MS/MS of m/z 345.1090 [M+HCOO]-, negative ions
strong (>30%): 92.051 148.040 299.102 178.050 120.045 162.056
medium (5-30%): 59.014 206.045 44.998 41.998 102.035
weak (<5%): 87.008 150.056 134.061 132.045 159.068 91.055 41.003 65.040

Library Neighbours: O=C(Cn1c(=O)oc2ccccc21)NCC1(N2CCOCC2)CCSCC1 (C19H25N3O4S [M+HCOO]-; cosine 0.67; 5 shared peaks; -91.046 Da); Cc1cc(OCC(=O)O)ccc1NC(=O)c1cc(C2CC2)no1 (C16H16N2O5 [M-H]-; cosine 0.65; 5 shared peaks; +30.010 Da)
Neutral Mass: 300.1110
Formula: C16H16N2O4
Neutral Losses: CH2O2 (formic acid from the adduct) to 299.102
Class: Benzene and substituted derivatives
Groups: amide; alcohol; benzene ring
Smiles: O=C(Nc1ccccc1)C(O)C(O)C(=O)Nc1ccccc1
Instrument: Orbitrap ID-X, MSn scans merged into one pseudo-MS2
Collision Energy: merged NCE 20/40/45/60
